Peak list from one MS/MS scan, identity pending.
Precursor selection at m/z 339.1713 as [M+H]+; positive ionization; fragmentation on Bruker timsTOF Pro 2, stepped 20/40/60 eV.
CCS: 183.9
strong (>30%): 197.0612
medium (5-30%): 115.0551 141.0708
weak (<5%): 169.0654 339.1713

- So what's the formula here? C20H22N2O3
- Which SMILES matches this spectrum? CC(=O)N1CCCN(C(=O)c2ccc(Oc3ccccc3)cc2)CC1
